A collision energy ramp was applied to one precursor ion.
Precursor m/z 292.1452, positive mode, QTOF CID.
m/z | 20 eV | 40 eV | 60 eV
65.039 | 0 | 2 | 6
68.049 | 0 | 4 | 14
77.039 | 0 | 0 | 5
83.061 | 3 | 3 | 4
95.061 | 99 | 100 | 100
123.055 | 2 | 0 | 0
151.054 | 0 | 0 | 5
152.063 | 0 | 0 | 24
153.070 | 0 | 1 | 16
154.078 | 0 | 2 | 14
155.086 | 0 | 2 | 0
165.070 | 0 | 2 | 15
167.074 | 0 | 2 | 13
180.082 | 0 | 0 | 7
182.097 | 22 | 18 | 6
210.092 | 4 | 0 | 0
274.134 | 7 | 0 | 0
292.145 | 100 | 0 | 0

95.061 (C5H7N2+) becomes the base peak at high energy, while 292.145 (C18H18N3O+) holds that role at low energy.
{"adduct": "[M+H]+", "fragments": "182.097 C13H12N+; 167.074 C12H9N+; 154.078 C12H10+; 153.070 C12H9+; 152.063 C12H8+; 95.061 C5H7N2+", "formula": "C18H17N3O", "smiles": "Cc1cnn(CC(=O)Nc2ccc(-c3ccccc3)cc2)c1"}
